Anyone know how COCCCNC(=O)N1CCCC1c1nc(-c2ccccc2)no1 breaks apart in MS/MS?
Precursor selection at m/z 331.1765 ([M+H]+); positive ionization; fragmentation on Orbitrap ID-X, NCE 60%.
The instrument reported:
70.0650 100 "C4H8N+"; 71.0490 3 "C4H7O+"
125.0710 6 "C6H9N2O+"; 145.0398 9 "C8H5N2O+"
153.1024 2 "C8H13N2O+"
